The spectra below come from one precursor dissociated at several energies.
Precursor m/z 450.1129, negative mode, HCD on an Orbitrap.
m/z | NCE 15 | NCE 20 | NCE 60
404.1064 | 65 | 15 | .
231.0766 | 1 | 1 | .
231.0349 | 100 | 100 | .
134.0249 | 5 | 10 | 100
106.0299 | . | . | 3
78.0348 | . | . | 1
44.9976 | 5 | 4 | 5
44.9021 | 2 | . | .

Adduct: [M+HCOO]-
Formula: C22H19N3O3S
Smiles: Cc1ccccc1-c1nnc(COc2ccc(NC(=O)Cc3cccs3)cc2)o1
Name: N-(4-{[5-(2-METHYLPHENYL)-1,3,4-OXADIAZOL-2-YL]METHOXY}PHENYL)-2-(THIOPHEN-2-YL)ACETAMIDE
